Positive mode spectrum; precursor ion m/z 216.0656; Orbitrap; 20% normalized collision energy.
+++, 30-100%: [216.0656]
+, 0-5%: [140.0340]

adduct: [M+H]+
candidate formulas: C12H9NO3 (+0.4 ppm), C6H15Cl2N3O (-4.2 ppm), C9H10FNO4 (-4.9 ppm); 7 CHNOPSFCl formulas within 5 ppm
formula: C12H9NO3
groups: carboxylic acid; benzene ring; pyridine
smiles: O=C(O)c1ccncc1Oc1ccccc1
